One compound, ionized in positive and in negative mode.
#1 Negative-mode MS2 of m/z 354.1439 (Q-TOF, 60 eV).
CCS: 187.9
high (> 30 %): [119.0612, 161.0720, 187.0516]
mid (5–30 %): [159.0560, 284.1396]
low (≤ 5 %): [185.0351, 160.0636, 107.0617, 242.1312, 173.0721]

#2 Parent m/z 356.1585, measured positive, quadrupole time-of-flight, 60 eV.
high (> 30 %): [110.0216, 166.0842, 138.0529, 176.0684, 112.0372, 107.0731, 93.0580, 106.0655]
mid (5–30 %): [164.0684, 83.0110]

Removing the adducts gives 355.1512 from 354.1439 as [M-H]-, 355.1512 from 356.1585 as [M+H]+.
Suggest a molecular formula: C17H20F3N3O2. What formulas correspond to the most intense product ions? from the [M-H]- precursor, 284.1396 C16H18N3O2-, 187.0516 C10H7N2O2-, 161.0720 C9H9N2O-, 159.0560 C9H7N2O-, 119.0612 C7H7N2-. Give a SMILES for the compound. O=C1CCc2ccc(NC(=O)C3CCN(CC(F)(F)F)CC3)cc2N1.
